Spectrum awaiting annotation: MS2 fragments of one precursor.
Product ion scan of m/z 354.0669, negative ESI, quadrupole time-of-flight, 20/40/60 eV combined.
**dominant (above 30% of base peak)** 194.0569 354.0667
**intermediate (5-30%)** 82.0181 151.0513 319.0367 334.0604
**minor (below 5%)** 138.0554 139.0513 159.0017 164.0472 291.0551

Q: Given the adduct [M-H]-, what is the neutral mass? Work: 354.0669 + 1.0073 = 355.0742 Da.
Note: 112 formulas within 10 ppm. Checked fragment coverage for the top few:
C10H12F3N5O6 +0.6 ppm, 100%
C15H15ClFN3O4 +1.9 ppm, 100%
C11H8F3N9O2 -3.2 ppm, 100%
C15H15ClFN3O4 and C10H12F3N5O6 explain the fragments about equally well. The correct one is C15H15ClFN3O4 (+1.9 ppm, RDBE 9).
Interpretation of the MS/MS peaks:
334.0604 C15H13ClN3O4-, loss of hydrogen fluoride (FH)
319.0367 C14H10ClN3O4-, loss of CH4F
194.0569 C8H8N3O3-, loss of C7H6ClFO
159.0017 C7H5ClFO-, loss of C8H9N3O3
151.0513 C7H7N2O2-, loss of C8H7ClFNO2
139.0513 C6H7N2O2-, loss of C9H7ClFNO2
Final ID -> COc1cc(Cl)c(F)c(C(=O)NC2COCC2Oc2cn[nH]c2)c1 | C15H15ClFN3O4
